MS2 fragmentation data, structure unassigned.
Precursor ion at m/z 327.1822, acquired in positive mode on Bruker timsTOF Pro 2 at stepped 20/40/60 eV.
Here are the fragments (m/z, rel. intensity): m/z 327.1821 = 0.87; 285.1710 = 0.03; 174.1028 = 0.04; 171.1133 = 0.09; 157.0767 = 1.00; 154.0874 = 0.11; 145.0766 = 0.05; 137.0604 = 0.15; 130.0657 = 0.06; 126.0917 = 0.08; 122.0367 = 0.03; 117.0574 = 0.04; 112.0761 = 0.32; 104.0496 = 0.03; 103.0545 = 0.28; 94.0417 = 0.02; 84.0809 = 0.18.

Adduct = [M+H]+
Neutral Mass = 326.1743
Precursor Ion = C18H23N4O2+
Fragments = 157.0767 C10H9N2+; 154.0874 C8H12NO2+; 137.0604 C8H9O2+; 112.0761 C6H10NO+; 84.0809 C5H10N+
Formula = C18H22N4O2
Smiles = CC(=O)N1CCCC(C(=O)NCc2ncc(-c3ccccc3)[nH]2)C1
Name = 1-acetyl-N-[(5-phenyl-1H-imidazol-2-yl)methyl]piperidine-3-carboxamide
